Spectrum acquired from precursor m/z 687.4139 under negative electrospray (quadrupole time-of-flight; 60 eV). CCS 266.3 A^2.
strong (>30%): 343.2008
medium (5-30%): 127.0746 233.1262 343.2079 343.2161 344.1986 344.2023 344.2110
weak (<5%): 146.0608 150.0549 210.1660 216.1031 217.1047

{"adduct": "[2M-H]-", "formula": "C20H28N2O3", "groups": "amide; phenol; benzene ring; piperidine", "smiles": "C1CCCCC1C(=O)NC1CCN(C(=O)c2cc(C)ccc2O)CC1", "name": "N-[1-(2-hydroxy-5-methylbenzoyl)piperidin-4-yl]cyclohexanecarboxamide"}
